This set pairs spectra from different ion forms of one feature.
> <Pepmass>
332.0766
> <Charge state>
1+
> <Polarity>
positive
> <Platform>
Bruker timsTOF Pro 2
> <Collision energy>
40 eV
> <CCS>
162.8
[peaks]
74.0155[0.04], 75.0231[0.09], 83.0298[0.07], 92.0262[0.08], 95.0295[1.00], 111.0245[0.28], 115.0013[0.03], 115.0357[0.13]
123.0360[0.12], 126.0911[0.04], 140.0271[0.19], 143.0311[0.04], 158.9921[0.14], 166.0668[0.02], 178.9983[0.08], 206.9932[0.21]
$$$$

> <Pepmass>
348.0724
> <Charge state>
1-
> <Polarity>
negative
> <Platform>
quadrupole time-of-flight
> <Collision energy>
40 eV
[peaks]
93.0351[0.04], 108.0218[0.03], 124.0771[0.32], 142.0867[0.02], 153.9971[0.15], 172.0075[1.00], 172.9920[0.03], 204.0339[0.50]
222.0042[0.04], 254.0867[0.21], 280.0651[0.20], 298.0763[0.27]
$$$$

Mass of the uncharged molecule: 349.0799 from 332.0766 as [M+H-H2O]+, 349.0797 from 348.0724 as [M-H]-.
Molecular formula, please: C14H17F2NO5S. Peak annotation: from the [M+H-H2O]+ precursor, 206.9932 C7H5F2O3S+, 123.0360 C3H9NO2S+, 115.0357 C6H5F2+, 95.0295 C6H4F+, 75.0231 C6H3+. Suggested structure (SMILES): O=C(O)C1CCCC(NS(=O)(=O)c2ccccc2OC(F)F)C1.
